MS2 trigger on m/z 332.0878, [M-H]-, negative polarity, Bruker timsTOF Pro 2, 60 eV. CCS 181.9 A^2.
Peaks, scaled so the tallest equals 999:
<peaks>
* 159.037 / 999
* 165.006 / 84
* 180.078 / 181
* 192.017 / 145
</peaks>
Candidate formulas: C16H13F6N (-0.4 ppm), C16H16FN3O2S (+1.1 ppm), C13H17F2N3O3S (-2.4 ppm), C12H25Cl2NO3S (+5.6 ppm), C16H19N3OS2 (-5.6 ppm); 72 CHNOPSFCl formulas within 10 ppm. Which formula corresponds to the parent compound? C16H16FN3O2S. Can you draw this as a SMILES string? CN1CCC(C(=O)Nc2ncc(-c3cccc(F)c3)s2)CC1=O.
